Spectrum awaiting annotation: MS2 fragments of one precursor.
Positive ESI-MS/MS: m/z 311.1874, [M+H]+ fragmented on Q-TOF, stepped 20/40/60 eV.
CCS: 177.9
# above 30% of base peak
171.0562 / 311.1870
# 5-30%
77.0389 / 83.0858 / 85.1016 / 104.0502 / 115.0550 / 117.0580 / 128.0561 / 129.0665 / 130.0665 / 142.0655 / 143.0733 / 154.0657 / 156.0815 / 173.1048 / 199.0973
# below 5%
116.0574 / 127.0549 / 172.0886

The [M+H]+ assignment implies a neutral mass of 311.1874 - 1.0073 = 310.1801 Da.
Candidate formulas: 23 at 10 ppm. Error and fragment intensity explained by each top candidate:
C10H24ClFN8 +1.5 ppm, 45%
C18H22N4O +2.5 ppm, 90%
C8H20F2N10O +3.7 ppm, 79%
C13H22F4N4 +6.7 ppm, 55%
C11H19FN10 +7.4 ppm, 52%
best_formula=C18H22N4O ppm_error=+2.5 rdbe=10
Top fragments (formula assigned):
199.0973 C11H11N4+, loss of C7H12O
104.0502 C7H6N+, loss of C11H17N3O
85.1016 C6H13+, loss of C12H10N4O
83.0858 C6H11+, loss of C12H12N4O
77.0389 C6H5+, loss of C12H18N4O; phenyl
Structural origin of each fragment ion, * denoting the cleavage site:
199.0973 *N1CCc2c(nnn2-c2ccccc2)C1
85.1016 *C(C)(C)C(=C)C
83.0858 *C(C)(C)C(=C)C
77.0389 *c1ccccc1
Identified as 2,2,3-trimethyl-1-{1-phenyl-1H,4H,5H,6H,7H-[1,2,3]triazolo[4,5-c]pyridin-5-yl}but-3-en-1-one (C18H22N4O); SMILES: c1cccc(-n2nnc3c2CCN(C(=O)C(C)(C)C(=C)C)C3)c1
